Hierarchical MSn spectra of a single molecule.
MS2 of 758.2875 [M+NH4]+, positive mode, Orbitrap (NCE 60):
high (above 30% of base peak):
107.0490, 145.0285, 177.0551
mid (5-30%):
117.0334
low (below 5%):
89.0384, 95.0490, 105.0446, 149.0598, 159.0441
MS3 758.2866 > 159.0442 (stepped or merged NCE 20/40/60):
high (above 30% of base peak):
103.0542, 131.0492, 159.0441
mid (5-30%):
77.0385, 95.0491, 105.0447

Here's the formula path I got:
C34H48NO18+ -(C24H41NO16)-> C10H7O2+
Formula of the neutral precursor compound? C34H44O18
Ontology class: Organooxygen compounds / Carbohydrates and carbohydrate conjugates
Translate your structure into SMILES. OC1C(OC(C(=O)OCc2ccc(OC3OC(CO)C(O)C(O)C3O)cc2)C(C)(C)OC(=O)C=Cc2ccc(O)c(OC)c2)OC(CO)C(O)C1O
